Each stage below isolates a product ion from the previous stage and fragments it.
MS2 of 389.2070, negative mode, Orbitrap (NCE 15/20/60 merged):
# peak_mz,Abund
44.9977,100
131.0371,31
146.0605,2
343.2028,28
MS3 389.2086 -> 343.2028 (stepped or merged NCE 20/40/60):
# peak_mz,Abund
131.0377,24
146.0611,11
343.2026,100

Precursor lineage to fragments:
C21H29N2O5- -(CH2O2)-> C20H27N2O3-
{"adduct": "[M+HCOO]-", "formula": "C20H28N2O3", "smiles": "OC(COc1ccc2cc[nH]c2c1)CN1CCC2(CCOCC2)CC1"}
